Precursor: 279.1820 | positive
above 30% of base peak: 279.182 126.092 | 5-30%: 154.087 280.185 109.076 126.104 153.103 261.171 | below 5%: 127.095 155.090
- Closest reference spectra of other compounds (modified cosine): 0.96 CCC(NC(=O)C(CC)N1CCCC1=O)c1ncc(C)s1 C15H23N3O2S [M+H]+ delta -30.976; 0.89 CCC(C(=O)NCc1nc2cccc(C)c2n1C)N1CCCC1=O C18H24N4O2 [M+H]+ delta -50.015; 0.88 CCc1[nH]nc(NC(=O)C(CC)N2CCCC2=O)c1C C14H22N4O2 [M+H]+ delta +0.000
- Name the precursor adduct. [M+H]+
- Which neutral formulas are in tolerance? C14H22N4O2 (+1.6 ppm), C14H30OS2 (+3.3 ppm), C9H23ClN8 (+4.7 ppm), C13H26O6 (+6.4 ppm); 7 CHNOPSFCl formulas within 10 ppm
- Composition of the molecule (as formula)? C14H22N4O2
- Assign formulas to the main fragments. 154.087 C8H12NO2+, 126.092 C7H12NO+, 109.076 C6H9N2+
- Any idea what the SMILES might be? CCC(C(=O)NCCc1nccn1C)N1CCCC1=O
- Instrument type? Bruker timsTOF Pro 2
- Collision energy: 20 eV
- Collision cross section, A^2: 162.1
